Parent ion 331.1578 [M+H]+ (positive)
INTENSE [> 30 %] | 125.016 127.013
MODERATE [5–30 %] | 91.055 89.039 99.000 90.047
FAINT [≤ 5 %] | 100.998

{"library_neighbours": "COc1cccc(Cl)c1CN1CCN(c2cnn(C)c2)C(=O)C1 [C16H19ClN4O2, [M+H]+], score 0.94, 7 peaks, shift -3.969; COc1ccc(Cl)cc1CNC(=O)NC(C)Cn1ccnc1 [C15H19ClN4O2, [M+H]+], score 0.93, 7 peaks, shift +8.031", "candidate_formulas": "C19H23ClN2O (+1.9 ppm), C11H21F3N4O4 (-2.9 ppm), C8H21F2N8O2P (+3.7 ppm), C14H25F3O3S (+8.7 ppm); 48 CHNOPSFCl formulas within 10 ppm", "formula": "C19H23ClN2O", "precursor_ion": "C19H24ClN2O+", "fragments": "125.016 C7H6Cl+; 91.055 C7H7+; 89.039 C7H5+", "rdbe": "9", "smiles": "CC(CCc1ccccc1)NC(=O)N(C)Cc1ccc(Cl)cc1", "instrument": "Bruker timsTOF Pro 2", "collision_energy": "60 eV", "ccs": "177.6"}
